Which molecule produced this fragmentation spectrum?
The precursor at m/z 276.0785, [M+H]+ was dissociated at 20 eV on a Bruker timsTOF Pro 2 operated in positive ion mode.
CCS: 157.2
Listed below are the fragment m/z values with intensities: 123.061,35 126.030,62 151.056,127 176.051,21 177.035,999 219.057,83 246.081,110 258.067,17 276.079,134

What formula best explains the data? C13H10FN3O3. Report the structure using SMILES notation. Cc1nonc1NC(=O)c1oc2ccc(F)cc2c1C.
